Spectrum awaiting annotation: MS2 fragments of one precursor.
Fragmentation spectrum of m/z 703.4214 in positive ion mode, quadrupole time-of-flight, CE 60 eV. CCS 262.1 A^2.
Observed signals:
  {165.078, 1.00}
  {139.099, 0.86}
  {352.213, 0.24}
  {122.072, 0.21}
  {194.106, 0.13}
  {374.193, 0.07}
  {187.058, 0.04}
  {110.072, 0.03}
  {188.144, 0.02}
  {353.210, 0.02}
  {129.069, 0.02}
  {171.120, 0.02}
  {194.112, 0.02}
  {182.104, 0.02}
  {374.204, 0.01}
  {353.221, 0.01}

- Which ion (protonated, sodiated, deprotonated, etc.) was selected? [2M+H]+
- Neutral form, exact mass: 351.2059
- Fragment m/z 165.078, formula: C7H9N4O+
- Formula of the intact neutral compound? C20H25N5O
- Functional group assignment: urea, benzene ring
- Give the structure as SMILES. O=C(NCc1nnc2n1CCC2)N1CC2CCCCC21c1ccccc1
